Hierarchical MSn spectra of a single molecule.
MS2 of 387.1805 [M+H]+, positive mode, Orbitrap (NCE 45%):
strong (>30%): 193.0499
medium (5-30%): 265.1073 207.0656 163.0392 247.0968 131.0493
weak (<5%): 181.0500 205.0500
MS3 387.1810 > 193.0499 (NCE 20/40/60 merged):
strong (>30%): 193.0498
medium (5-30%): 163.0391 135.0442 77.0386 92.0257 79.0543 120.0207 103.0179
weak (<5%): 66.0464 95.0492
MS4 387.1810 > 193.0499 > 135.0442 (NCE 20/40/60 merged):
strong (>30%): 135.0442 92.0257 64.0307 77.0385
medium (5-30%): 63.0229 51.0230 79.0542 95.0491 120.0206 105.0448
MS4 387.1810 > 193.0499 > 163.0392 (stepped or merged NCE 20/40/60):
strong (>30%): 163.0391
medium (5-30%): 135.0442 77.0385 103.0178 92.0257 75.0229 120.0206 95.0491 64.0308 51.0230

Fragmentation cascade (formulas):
C22H27O6+ -(C12H18O2)-> C10H9O4+ -(C2H2O2)-> C8H7O2+
C22H27O6+ -(C12H18O2)-> C10H9O4+ -(CH2O)-> C9H7O3+
1. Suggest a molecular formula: C22H26O6
2. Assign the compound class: Phenylpropanoids and polyketides > Flavonoids > Flavans
3. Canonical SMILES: COc1cc(OC)c2c(c1CC(O)C(C)(C)O)OC(c1ccccc1)CC2=O
